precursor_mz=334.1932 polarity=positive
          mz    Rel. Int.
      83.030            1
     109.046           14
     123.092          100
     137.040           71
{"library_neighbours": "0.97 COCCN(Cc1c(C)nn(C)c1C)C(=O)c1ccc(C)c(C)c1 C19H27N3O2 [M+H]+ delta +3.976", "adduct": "[M+H]+", "candidate_formulas": "C11H24FN9S (-0.1 ppm), C18H24FN3O2 (+2.0 ppm), C17H29ClFNO2 (-3.5 ppm), C15H28ClF4N (+3.9 ppm); 26 CHNOPSFCl formulas within 10 ppm", "formula": "C18H24FN3O2", "smiles": "COCCN(Cc1c(C)nn(C)c1C)C(=O)c1ccc(C)c(F)c1", "instrument": "Bruker timsTOF Pro 2", "collision_energy": "40 eV", "ccs": "183.6"}
